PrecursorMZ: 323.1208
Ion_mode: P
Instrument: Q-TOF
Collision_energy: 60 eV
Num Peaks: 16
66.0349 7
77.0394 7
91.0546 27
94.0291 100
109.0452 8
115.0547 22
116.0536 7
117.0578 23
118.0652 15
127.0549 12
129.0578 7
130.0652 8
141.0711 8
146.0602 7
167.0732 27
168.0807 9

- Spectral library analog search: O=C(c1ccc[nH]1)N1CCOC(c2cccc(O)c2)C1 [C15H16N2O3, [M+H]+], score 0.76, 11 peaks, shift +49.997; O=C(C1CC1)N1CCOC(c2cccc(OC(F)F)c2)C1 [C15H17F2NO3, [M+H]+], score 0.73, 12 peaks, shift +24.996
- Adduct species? [M+H]+
- Exact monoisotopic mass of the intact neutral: 322.1129
- Determine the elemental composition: C16H16F2N2O3
- Main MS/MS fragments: 115.0547 C9H7+; 94.0291 C5H4NO+; 91.0546 C7H7+
- Enter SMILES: c1c(OC(F)F)cccc1C1CN(C(=O)c2ccc[nH]2)CCO1
